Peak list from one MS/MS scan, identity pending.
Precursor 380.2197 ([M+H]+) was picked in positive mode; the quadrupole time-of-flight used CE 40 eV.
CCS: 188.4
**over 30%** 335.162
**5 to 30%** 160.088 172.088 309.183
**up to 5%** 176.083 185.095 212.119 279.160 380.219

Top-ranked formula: C20H25N7O. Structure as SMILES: CCNC(=O)Nc1c[nH]nc1C1CCCN(c2ncnc3ccc(C)cc23)C1.
